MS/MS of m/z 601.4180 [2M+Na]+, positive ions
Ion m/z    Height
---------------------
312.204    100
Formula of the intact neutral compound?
C17H27N3O
Parent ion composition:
C34H54N6NaO2+
For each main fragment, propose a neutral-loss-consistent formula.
312.204 C17H27N3NaO+
Instrument:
Bruker timsTOF Pro 2
Energy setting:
20/40/60 eV combined
Collision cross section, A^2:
253.1
